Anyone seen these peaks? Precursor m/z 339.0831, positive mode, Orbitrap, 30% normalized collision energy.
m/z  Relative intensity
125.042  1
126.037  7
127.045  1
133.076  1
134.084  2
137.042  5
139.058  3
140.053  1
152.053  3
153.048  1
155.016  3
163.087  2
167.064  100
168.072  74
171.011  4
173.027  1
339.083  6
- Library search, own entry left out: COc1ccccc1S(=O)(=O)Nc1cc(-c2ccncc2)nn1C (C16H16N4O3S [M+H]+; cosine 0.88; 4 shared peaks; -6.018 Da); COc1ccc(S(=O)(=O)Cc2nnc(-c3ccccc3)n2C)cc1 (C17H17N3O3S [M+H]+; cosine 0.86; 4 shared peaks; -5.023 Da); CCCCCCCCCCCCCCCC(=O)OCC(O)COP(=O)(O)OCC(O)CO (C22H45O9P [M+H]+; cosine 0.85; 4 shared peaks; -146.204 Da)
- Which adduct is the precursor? [M+H]+
- Formula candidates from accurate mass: C15H18N2O3S2 (-0.2 ppm), C13H12F2N6OS (-0.9 ppm), C7H15Cl2F3N8 (+2.8 ppm), C16H19O4PS (+4.9 ppm), C12H11FN6O5 (-4.9 ppm); 54 CHNOPSFCl formulas within 5 ppm
- Determine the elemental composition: C15H18N2O3S2
- Resolved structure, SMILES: CCc1ccc(C(C)=NNS(=O)(=O)c2ccc(OC)cc2)s1
